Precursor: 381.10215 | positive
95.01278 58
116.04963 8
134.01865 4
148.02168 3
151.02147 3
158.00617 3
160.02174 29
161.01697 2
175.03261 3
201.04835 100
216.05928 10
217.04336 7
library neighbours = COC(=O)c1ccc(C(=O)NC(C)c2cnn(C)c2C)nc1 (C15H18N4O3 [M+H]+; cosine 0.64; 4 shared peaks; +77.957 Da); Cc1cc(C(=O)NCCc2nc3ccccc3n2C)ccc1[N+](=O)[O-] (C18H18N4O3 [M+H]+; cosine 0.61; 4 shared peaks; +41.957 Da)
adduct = [M+H]+
neutral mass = 380.0943
formula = C19H16N4O3S
fragments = 216.05928 C11H10N3S+, 160.02174 C9H6NS+, 95.01278 C5H3O2+
rdbe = 14
smiles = Cc1nc(-c2ccc(-c3noc(C(C)NC(=O)c4ccco4)n3)cc2)cs1
name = N-(1-{3-[4-(2-METHYL-1,3-THIAZOL-4-YL)PHENYL]-1,2,4-OXADIAZOL-5-YL}ETHYL)FURAN-2-CARBOXAMIDE
instrument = Orbitrap ID-X
collision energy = 60% (normalized)
